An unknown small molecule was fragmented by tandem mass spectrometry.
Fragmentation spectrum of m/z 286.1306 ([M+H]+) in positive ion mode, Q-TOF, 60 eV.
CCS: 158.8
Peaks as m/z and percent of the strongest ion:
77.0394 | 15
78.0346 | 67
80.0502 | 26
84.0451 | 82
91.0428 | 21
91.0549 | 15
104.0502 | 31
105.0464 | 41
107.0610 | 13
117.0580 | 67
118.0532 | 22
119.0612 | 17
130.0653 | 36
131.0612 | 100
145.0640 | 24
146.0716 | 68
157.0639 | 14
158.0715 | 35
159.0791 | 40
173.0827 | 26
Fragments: 146.0716 C8H8N3+, 131.0612 C8H7N2+, 105.0464 C6H5N2+, 84.0451 C4H6NO+, 78.0346 C5H4N+
Formula: C14H15N5O2
Groups: amide, lactam, pyridine, pyrazole
Smiles: O=C1CCC(C(=O)NCc2ccnc(-n3cccn3)c2)N1
